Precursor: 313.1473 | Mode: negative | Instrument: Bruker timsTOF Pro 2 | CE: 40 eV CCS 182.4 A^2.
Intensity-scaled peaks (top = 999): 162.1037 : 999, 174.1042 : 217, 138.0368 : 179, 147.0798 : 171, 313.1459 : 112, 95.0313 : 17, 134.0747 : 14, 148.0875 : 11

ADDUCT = [M-H]-
FORMULA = C17H19FN4O
SMILES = O=C(c1cccc(F)c1)N1CCC(c2n[nH]c(C3CC3)n2)CC1
